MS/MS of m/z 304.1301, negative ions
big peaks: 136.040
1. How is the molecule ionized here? [M-H]-
2. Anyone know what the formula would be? C15H19N3O4
3. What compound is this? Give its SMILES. CC1CCNC(=O)C1NC(=O)COc1ccc(C(N)=O)cc1
4. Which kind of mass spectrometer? Orbitrap ID-X
5. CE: NCE 20
